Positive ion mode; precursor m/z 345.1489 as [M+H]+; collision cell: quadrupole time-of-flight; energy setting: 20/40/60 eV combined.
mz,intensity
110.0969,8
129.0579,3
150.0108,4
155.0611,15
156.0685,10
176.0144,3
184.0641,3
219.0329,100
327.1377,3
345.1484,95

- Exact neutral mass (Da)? 344.1404
- State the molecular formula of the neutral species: C18H21ClN4O
- Note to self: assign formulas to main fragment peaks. 327.1377 C18H20ClN4+, 219.0329 C11H8ClN2O+, 156.0685 C10H8N2+, 155.0611 C10H7N2+, 110.0969 C7H12N+
- Ring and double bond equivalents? 10
- Any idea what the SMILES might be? Cc1cc(C(=O)N2CCCC3CNCC32)nn1-c1cccc(Cl)c1
- Any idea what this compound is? 3-[(4aS,7aS)-octahydro-1H-pyrrolo[3,4-b]pyridine-1-carbonyl]-1-(3-chlorophenyl)-5-methyl-1H-pyrazole
